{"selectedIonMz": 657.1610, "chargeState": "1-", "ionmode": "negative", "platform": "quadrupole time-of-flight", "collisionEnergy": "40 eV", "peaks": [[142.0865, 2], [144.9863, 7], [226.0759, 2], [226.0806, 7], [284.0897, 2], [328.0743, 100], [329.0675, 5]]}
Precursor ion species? [2M-H]-
What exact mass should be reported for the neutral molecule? 329.0830
Give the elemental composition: C15H17ClFNO4
Tentative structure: CC1CN(C(=O)COc2ccc(F)c(Cl)c2)CC1(C)C(=O)O
